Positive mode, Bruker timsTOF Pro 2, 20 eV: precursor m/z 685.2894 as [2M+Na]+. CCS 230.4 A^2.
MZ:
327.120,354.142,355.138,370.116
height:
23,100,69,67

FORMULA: C15H20F3N3O2
